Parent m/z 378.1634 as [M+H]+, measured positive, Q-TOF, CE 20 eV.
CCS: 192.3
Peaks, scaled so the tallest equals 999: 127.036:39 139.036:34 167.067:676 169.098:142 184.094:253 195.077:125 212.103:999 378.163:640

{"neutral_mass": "377.1551", "precursor_ion": "C19H22F2N3O3+", "fragments": "212.103 C9H14N3O3+; 195.077 C9H11N2O3+; 184.094 C10H12F2N+; 167.067 C10H9F2+; 139.036 C8H5F2+; 127.036 C7H5F2+", "formula": "C19H21F2N3O3", "rdbe": "10", "smiles": "O=C(NCC1(c2ccc(F)cc2F)CC1)Nc1cc(C2CCOCC2)on1"}
